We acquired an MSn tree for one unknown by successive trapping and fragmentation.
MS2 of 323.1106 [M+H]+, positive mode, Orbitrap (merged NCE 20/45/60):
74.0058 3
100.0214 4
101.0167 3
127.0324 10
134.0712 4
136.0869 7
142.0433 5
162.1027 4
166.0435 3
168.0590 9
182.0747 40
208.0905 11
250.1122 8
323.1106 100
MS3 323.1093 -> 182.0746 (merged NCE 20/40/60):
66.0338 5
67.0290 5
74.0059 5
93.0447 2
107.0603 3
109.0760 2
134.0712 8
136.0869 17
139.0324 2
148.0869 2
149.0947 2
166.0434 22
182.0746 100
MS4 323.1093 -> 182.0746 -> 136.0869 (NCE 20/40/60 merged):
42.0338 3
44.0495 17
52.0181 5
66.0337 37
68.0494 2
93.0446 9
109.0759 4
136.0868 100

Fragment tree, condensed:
C13H19N6S2+ -(C5H7N3S)-> C8H12N3S+ -(CH2S)-> C7H10N3+
1. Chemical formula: C13H18N6S2
2. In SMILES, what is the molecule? CSc1nc(C)cc(N2CCN(c3nc(C)ns3)CC2)n1
